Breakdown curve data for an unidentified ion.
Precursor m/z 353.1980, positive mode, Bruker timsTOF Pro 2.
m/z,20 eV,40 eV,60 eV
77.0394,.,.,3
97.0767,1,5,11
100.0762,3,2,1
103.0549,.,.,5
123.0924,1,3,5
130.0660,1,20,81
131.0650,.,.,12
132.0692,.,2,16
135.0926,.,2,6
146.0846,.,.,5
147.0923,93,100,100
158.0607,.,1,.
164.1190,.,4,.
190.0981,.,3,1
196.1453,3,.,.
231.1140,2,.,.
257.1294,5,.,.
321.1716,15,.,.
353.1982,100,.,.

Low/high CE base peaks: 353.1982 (C20H25N4O2+) / 147.0923 (C9H11N2+).
Adduct: [M+H]+. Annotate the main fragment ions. 321.1716 C19H21N4O+, 147.0923 C9H11N2+, 132.0692 C8H8N2+, 130.0660 C9H8N+, 97.0767 C5H9N2+. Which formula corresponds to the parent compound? C20H24N4O2. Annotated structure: c1cccc2[nH]cc(CC(=O)N3CC(OC)CC3c3nc(C)c(C)[nH]3)c12.
